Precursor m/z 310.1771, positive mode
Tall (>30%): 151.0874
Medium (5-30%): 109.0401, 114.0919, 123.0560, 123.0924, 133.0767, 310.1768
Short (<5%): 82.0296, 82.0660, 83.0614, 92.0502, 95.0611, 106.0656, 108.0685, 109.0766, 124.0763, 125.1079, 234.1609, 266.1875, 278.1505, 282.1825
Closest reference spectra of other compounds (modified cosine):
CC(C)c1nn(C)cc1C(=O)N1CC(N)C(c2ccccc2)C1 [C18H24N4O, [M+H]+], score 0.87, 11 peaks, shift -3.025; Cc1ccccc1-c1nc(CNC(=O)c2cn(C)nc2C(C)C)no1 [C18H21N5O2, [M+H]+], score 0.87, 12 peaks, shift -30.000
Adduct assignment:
[M+H]+
Formula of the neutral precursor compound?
C15H23N3O4
Ion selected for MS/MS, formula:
C15H24N3O4+
What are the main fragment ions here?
151.0874 C8H11N2O+; 133.0767 C8H9N2+; 114.0919 C6H12NO+
In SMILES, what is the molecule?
n1(C)cc(C(=O)N2CCCC2(COC)C(=O)O)c(C(C)C)n1
Which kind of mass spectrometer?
Bruker timsTOF Pro 2
CE:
stepped 20/40/60 eV
